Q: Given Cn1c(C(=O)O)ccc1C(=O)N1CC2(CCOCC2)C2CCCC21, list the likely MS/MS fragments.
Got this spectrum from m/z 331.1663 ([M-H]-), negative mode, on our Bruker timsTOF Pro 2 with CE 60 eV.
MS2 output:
246.150:35 232.134:99 227.117:6[C14H15N2O-] 205.097:12[C11H13N2O2-] 189.103:35[C11H13N2O-] 159.054:6[C9H7N2O-] 148.077:7[C9H10NO-] 134.096:6[C9H12N-] 132.083:9[C9H10N-] 123.054:5[C6H7N2O-] 122.059:6[C7H8NO-] 121.040:10[C6H5N2O-] 110.061:33[C6H8NO-] 108.046:25[C6H6NO-] 92.014:100[C5H2NO-] 80.051:71[C5H6N-]
Collision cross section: 189.0
